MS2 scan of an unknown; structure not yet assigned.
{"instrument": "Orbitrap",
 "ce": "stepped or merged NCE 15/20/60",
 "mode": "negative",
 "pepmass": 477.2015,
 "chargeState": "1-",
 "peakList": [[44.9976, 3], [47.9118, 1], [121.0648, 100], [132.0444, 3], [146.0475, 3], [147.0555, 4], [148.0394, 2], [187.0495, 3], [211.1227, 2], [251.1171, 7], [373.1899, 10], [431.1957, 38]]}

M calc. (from [M+HCOO]-): 477.2015 - 44.9982 = 432.2033 Da
Mass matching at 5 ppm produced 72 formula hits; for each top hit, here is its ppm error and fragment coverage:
C20H29N6O3P -1.3 ppm, 99%
C21H29ClN6O2 -1.7 ppm, 99%
C26H28N2O4 -3.7 ppm, 99%
Coverage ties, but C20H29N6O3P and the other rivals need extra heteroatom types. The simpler C26H28N2O4 is right (-3.7 ppm; RDBE 14).
Assigned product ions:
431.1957 C26H27N2O4-, loss of formic acid from the adduct (CH2O2)
373.1899 C24H25N2O2-, loss of C3H4O4
251.1171 C16H15N2O-, loss of C11H14O5
147.0555 C8H7N2O-, loss of C19H22O5
121.0648 C8H9O-, loss of C19H20N2O5
Best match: Cc1cccc(C)c1OCC(=O)Nc1cccc(NC(=O)COc2c(C)cccc2C)c1 [C26H28N2O4]
